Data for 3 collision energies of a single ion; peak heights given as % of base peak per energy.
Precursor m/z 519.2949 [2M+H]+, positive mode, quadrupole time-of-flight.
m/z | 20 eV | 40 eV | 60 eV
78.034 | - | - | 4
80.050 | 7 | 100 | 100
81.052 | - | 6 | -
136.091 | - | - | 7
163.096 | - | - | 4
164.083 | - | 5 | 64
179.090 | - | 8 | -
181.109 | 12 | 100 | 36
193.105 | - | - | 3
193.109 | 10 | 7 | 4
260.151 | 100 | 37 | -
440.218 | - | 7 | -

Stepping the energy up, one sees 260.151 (C13H18N5O+) lose its lead to 80.050 (C5H6N+).
- Which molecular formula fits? C13H17N5O
- What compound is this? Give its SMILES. Cn1cc(N2CCC(NCc3cc[nH]c3)C2=O)cn1
